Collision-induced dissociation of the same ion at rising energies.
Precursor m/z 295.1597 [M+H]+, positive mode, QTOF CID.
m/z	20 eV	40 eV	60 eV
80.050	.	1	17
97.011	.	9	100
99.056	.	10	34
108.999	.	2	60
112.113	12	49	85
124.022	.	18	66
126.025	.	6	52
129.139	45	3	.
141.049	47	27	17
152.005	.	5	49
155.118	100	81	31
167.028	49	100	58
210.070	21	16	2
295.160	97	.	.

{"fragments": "210.070 C9H12N3OS+, 167.028 C7H7N2OS+, 155.118 C8H15N2O+, 152.005 C6H4N2OS+, 141.049 C6H9N2S+, 129.139 C7H17N2+, 126.025 C5H6N2S+, 124.022 C6H6NS+", "formula": "C14H22N4OS", "smiles": "N(CCN1CCCCC1)C(=O)Nc1ccc(SC)cn1"}
